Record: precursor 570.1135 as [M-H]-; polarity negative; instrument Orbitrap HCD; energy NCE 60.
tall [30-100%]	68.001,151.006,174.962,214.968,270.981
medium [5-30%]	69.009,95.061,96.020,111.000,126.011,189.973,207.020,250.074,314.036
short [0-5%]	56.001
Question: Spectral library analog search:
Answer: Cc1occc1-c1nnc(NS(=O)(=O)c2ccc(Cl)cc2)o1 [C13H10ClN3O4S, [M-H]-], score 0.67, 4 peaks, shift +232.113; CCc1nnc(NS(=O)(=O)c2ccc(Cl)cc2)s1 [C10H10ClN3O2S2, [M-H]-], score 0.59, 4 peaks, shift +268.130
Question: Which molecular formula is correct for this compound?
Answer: C27H27Cl2N5O3S
Question: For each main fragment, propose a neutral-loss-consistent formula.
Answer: 214.968 C7H4ClN2O2S-, 151.006 C7H4ClN2-, 111.000 C6H4Cl-, 95.061 C5H7N2-
Question: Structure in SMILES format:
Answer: c1cc(C2=NN(C(=NC(C(N)=O)C(C)C)NS(=O)(=O)c3ccc(Cl)cc3)CC2c2ccccc2)ccc1Cl
